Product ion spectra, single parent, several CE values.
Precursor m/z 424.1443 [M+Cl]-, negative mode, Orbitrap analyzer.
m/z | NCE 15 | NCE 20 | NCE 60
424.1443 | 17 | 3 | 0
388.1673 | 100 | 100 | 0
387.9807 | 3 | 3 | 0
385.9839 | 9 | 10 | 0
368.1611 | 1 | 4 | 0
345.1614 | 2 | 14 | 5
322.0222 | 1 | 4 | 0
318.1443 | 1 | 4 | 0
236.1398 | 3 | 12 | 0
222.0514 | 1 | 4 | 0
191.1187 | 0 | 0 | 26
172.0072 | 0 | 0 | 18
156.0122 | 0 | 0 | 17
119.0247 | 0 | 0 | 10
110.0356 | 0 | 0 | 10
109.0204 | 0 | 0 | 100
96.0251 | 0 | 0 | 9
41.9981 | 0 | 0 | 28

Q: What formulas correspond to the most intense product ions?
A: 388.1673 C17H24F2N3O5-, 345.1614 C16H23F2N2O4-, 236.1398 C12H18N3O2-, 119.0247 C6H3N2O-, 110.0356 C4H4N3O-, 41.9981 CNO-
Q: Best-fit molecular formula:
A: C17H25F2N3O5
Q: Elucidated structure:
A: C(CC)C(CCC)C(=O)Nc1ccn(C2OC(CO)C(O)C2(F)F)c(=O)n1
